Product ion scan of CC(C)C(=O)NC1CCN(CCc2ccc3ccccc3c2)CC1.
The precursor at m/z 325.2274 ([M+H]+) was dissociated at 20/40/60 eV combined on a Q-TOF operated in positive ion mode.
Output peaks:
dominant, 30-100%: 325.228 [C21H29N2O+]	155.086 [C12H11+]. intermediate, 5-30%: 238.160 [C17H20N+]	183.150 [C10H19N2O+]	154.078 [C12H10+]	153.071 [C12H9+]	129.070 [C10H9+]	127.055 [C10H7+]	115.055. minor, 0-5%: 140.108 [C8H14NO+]	128.063 [C10H8+].
Ion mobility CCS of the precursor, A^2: 176.8
